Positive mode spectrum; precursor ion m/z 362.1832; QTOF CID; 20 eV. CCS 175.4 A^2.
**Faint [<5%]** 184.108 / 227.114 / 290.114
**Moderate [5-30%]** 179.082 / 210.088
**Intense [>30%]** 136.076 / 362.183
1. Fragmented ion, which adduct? [M+H]+
2. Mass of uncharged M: 361.1750
3. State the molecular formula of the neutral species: C17H23N5O4
4. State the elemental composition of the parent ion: C17H24N5O4+
5. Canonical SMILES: COc1cc(CCNC(=O)N2CC(C)OC(c3nc(C)no3)C2)ccn1
